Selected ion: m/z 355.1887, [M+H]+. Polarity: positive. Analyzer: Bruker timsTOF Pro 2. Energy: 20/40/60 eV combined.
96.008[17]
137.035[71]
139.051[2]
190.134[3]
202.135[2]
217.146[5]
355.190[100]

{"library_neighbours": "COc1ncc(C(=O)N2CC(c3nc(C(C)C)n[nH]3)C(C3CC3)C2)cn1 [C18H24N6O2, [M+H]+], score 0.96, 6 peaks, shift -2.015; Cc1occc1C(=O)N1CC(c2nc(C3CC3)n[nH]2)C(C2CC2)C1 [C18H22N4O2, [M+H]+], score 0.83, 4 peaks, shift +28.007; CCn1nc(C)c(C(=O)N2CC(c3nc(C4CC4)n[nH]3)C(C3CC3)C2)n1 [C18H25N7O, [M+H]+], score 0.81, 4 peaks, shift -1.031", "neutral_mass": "354.1804", "candidate_formulas": "C17H26F4O3 (-1.1 ppm), C16H31ClO6 (+1.4 ppm), C18H22N6O2 (+2.8 ppm), C14H30N2O6S (-2.9 ppm), C10H23F5N6O2 (+3.3 ppm); 51 CHNOPSFCl formulas within 10 ppm", "formula": "C18H22N6O2", "smiles": "COc1ncc(C(=O)N2CC(c3nc(C4CC4)n[nH]3)C(C3CC3)C2)cn1", "name": "5-[(3R,4R)-3-cyclopropyl-4-(3-cyclopropyl-1H-1,2,4-triazol-5-yl)pyrrolidine-1-carbonyl]-2-methoxypyrimidine"}
